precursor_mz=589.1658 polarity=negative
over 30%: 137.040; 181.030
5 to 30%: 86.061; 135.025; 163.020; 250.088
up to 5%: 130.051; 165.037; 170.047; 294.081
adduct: [2M-H]-
formula: C14H14FNO5
fragments: 250.088 C13H13FNO3-, 163.020 C9H4FO2-, 137.040 C8H6FO-
name: 4-(5-fluoro-2,3-dihydro-1-benzofuran-2-carbonyl)morpholine-3-carboxylic acid
smiles: O=C(O)C1COCCN1C(=O)C1Cc2cc(F)ccc2O1
instrument: Bruker timsTOF Pro 2
collision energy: 60 eV
ccs: 228.9
